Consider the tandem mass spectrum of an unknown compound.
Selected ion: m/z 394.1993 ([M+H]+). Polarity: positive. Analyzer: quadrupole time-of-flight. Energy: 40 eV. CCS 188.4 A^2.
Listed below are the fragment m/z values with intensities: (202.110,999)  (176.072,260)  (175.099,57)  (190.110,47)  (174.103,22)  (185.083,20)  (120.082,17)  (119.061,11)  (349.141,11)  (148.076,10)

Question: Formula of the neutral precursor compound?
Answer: C20H23N7O2
Question: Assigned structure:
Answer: CCc1nnc(C2CN(C(=O)c3ccc(C(=O)N(C)C)cc3)Cc3c[nH]nc32)[nH]1
